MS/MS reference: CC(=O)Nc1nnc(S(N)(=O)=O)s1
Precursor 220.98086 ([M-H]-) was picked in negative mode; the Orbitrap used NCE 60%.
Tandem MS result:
| mass/charge | Int. | label |
| :-: | :-: | :-: |
| 83.02503 | 100 |  |
| 57.97551 | 50 |  |
| 61.97044 | 33 | NOS- |
| 79.98109 | 30 | H2NO2S- |
| 41.01431 | 25 |  |
| 63.96229 | 13 | O2S- |
